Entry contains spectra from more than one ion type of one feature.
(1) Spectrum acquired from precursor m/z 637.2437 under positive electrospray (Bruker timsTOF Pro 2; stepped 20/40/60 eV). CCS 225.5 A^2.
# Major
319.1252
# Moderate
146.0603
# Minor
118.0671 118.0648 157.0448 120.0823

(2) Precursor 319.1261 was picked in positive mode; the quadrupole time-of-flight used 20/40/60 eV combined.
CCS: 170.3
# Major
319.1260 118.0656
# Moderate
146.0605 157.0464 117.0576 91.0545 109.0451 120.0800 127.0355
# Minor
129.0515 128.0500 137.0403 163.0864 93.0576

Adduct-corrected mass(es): 318.1182 from 637.2437 as [2M+H]+, 318.1188 from 319.1261 as [M+H]+.
- Provide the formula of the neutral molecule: C17H16F2N2O2
- Label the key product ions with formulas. from the [2M+H]+ precursor, 319.1252 C17H17F2N2O2+; 146.0603 C9H8NO+
- Canonical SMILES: O=C(NCCc1c(F)cc(O)cc1F)C1CC1c1cccnc1
